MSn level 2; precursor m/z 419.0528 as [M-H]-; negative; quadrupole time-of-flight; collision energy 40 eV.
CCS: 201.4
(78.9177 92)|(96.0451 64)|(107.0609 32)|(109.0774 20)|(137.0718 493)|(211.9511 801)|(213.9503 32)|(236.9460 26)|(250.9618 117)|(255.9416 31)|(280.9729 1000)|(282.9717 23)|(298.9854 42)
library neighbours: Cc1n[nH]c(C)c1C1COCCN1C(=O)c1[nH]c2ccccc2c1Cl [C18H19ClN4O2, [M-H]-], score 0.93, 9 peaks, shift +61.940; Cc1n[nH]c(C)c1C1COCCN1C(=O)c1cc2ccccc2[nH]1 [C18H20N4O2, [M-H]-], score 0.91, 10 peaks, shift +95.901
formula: C18H18BrFN4O2
diagnostic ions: 78.9177 = bromide
smiles: Cc1n[nH]c(C)c1C1COCCN1C(=O)c1cc2c(F)cc(Br)cc2[nH]1
